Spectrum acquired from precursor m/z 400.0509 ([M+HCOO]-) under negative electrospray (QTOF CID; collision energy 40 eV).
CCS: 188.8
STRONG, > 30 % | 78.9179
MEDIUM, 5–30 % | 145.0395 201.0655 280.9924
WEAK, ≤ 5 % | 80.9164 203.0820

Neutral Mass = 355.0532
Precursor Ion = C15H19BrN3O5-
Fragments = 280.9924 C11H10BrN2O2-, 201.0655 C11H9N2O2-, 145.0395 C8H5N2O-, 78.9179 Br-
Diagnostic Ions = 78.9179 = bromide
Formula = C14H18BrN3O3
Rdbe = 7
Groups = amide; alcohol; pyridine; piperidine; aryl bromide
Smiles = CNC(=O)CC1(O)CCCN(C(=O)c2ccncc2Br)C1
